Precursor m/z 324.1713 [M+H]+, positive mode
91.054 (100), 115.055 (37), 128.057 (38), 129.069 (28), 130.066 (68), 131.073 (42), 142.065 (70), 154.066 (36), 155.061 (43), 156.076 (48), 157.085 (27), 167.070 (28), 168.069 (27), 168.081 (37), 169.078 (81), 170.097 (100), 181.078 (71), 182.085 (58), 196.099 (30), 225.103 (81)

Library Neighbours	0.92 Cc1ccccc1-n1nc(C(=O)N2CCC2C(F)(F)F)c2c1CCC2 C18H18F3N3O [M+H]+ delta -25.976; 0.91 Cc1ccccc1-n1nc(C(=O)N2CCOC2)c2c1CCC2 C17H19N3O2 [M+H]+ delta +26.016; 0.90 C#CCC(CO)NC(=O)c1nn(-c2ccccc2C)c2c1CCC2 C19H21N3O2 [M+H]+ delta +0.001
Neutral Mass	323.1634
Formula	C19H21N3O2
Fragments	225.103 C14H13N2O+; 182.085 C12H10N2+; 181.078 C12H9N2+; 169.078 C11H9N2+; 168.081 C12H10N+; 155.061 C10H7N2+; 154.066 C11H8N+; 91.054 C7H7+
Smiles	Cc1ccccc1-n1nc(C(=O)N2C3COCC2C3)c2c1CCC2
Instrument	Bruker timsTOF Pro 2
Collision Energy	60 eV
Ccs	177.7
